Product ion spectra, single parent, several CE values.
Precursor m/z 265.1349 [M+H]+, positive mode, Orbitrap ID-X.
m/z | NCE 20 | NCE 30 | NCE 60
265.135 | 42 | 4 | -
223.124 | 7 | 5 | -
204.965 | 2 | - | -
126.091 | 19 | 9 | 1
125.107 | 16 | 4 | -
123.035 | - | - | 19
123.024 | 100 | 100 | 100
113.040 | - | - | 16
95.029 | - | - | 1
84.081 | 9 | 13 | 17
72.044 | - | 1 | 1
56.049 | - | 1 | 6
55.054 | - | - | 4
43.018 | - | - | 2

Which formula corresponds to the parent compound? C14H17FN2O2
Report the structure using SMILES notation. CC(=O)N1CCC(NC(=O)c2ccc(F)cc2)CC1
